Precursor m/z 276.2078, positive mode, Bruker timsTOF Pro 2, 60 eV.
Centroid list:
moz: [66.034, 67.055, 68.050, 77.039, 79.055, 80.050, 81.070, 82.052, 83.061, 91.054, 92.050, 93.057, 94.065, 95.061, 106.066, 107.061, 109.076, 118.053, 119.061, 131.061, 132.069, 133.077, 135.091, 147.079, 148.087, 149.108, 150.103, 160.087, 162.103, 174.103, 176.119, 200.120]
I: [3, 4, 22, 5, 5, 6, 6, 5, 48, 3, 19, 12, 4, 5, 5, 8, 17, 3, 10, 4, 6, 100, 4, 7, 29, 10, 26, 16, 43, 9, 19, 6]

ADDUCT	[M+H]+
NEUTRAL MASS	275.1998
PRECURSOR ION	C16H26N3O+
FRAGMENTS	162.103 C9H12N3+; 148.087 C8H10N3+; 133.077 C8H9N2+
FORMULA	C16H25N3O
RDBE	6
SMILES	Cc1cc(NCC(O)C2CCCCC2)nc(C2CC2)n1
